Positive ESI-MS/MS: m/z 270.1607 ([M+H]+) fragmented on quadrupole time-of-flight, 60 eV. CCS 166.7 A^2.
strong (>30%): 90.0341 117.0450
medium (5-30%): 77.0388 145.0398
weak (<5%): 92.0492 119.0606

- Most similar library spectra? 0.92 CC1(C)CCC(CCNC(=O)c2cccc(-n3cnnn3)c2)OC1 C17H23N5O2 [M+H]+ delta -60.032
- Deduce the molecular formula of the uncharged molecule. C16H19N3O
- Major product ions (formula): 119.0606 C7H7N2+; 117.0450 C7H5N2+; 90.0341 C6H4N+; 77.0388 C6H5+
- Candidate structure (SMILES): Cc1nc(-c2ccccc2)ccc1C(=O)NC(C)CN
